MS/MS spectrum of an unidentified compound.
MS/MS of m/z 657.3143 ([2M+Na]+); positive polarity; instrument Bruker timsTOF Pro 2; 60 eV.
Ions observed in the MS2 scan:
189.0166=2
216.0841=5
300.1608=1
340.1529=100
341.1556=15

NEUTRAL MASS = 317.1627
PRECURSOR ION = C36H46N2NaO8+
FRAGMENTS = 340.1529 C18H23NNaO4+
FORMULA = C18H23NO4
SMILES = O=C(c1cccc2c1OCO2)N1CCCC1C1CCCCC1O
